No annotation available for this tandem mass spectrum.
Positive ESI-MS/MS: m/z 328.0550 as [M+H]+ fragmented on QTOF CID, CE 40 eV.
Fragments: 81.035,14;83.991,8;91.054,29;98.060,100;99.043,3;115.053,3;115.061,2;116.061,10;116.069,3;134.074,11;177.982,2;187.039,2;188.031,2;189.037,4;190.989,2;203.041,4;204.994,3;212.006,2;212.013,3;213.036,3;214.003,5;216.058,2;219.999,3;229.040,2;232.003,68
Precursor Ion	C14H19BrNO3+
Fragments	116.069 C5H10NO2+, 116.061 C9H8+, 115.053 C9H7+, 99.043 C5H7O2+, 98.060 C5H8NO+
Formula	C14H18BrNO3
Rdbe	6
Groups	amide; alcohol; benzene ring; aryl bromide
Smiles	CC(CO)(NC(=O)C1CC(O)C1)c1cccc(Br)c1
